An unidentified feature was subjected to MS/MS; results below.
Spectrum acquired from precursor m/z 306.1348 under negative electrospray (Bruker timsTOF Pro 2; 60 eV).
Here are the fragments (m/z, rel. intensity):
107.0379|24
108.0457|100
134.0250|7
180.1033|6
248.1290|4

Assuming [M-H]-, subtracting the adduct gives 306.1348 + 1.0073 = 307.1421 Da for the neutral.
My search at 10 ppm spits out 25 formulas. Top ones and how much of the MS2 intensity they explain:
C16H21NO5 +0.3 ppm, 100%
C17H17N5O -4.0 ppm, 100%
C9H19ClFN9 -5.0 ppm, 100%
C14H18FN5O2 -7.7 ppm, 100%
C12H17N7O3 +9.1 ppm, 100%
Coverage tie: C16H21NO5 and C17H17N5O. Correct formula C16H21NO5, mass error +0.3 ppm, RDBE 7.
Assign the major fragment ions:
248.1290 C14H18NO3-, loss of C2H2O2
180.1033 C10H14NO2-, loss of C6H6O3
134.0250 C7H4NO2-, loss of C9H16O3
108.0457 C6H6NO-, loss of C10H14O4
107.0379 C6H5NO-, loss of C10H15O4
The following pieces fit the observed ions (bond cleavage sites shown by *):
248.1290 *Oc1cccc(NC(=O)C(C)C2CCOCC2)c1
180.1033 *COc1cccc(NC(=O)C(*)C)c1
134.0250 *Oc1cccc(NC(*)=O)c1
108.0457 *Nc1cccc(O*)c1
Formula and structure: C16H21NO5; CC(C(=O)Nc1cccc(OCC(=O)O)c1)C1CCOCC1
